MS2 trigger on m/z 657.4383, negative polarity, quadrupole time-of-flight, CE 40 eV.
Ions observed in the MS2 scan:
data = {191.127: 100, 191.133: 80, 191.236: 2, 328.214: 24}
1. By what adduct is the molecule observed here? [2M-H]-
2. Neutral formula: C18H27N5O
3. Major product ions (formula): 328.214 C18H26N5O-
4. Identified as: N-[(cyclohex-3-en-1-yl)methyl]-3-(5-cyclopropyl-1H-1,2,4-triazol-3-yl)piperidine-1-carboxamide
5. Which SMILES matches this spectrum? O=C(NCC1CC=CCC1)N1CCCC(c2n[nH]c(C3CC3)n2)C1
